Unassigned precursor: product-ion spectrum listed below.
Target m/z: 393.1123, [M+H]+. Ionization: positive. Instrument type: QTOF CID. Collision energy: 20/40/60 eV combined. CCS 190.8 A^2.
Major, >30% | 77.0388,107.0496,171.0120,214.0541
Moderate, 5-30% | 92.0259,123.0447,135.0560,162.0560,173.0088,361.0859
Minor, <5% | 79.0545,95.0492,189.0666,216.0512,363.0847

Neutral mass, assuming [M+H]+: 393.1123 - 1.0073 = 392.1050 Da.
Of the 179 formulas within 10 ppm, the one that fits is C18H20N2O6S (+2.1 ppm, RDBE 10).
Fragment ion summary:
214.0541 C9H12NO3S+, loss of C9H9NO3
171.0120 C7H7O3S+, loss of C11H14N2O3
123.0447 C7H7O2+, loss of C11H14N2O4S
107.0496 C7H7O+, loss of C11H14N2O5S
77.0388 C6H5+, loss of C12H16N2O6S; phenyl
The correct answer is methyl 2-[2-(N-methyl-4-methoxybenzenesulfonamido)acetamido]benzoate, C18H20N2O6S, SMILES COC(=O)c1ccccc1NC(=O)CN(C)S(=O)(=O)c1ccc(OC)cc1.
